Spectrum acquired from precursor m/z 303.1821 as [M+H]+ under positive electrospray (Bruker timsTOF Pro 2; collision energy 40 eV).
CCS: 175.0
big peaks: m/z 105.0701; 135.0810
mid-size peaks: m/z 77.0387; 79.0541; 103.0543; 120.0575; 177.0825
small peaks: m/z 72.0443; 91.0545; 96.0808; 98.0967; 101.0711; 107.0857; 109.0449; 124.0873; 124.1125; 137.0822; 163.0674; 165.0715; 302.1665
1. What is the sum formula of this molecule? C16H22N4O2
2. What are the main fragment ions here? 135.0810 C9H11O+; 124.0873 C6H10N3+; 105.0701 C8H9+; 103.0543 C8H7+; 79.0541 C6H7+; 77.0387 C6H5+
3. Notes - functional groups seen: amide, methoxy, secondary amine, benzene ring, pyrazole
4. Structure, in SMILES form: COc1ccccc1C(C)NC(=O)CNCCn1cccn1
